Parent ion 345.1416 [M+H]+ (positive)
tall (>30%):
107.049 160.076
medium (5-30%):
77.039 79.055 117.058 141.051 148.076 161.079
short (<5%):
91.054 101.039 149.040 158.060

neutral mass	344.1336
formula	C19H18F2N2O2
precursor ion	C19H19F2N2O2+
smiles	Cc1cccc2oc(CCNC(=O)Cc3cccc(C(F)F)c3)nc12
instrument	Bruker timsTOF Pro 2
collision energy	60 eV
ccs	176.0
